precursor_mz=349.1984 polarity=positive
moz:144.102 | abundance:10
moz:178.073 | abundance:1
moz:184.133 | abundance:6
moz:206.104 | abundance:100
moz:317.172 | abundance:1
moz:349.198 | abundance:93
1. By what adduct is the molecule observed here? [M+H]+
2. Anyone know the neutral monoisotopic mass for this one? 348.1910
3. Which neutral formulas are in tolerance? C16H24N6O3 (+0.4 ppm), C12H28F3N4O2P (+2.7 ppm), C21H29FOS (-3.4 ppm), C11H24F4N6O2 (+4.1 ppm), C15H29ClN4O3 (-4.9 ppm); 19 CHNOPSFCl formulas within 5 ppm
4. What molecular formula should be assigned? C16H24N6O3
5. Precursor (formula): C16H25N6O3+
6. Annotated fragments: 206.104 C9H12N5O+; 184.133 C10H18NO2+; 144.102 C7H14NO2+
7. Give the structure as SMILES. COC(=O)C1CCN(CCCNc2nc3c(cnn3C)c(=O)[nH]2)CC1
8. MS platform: Orbitrap ID-X
9. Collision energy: NCE 20%
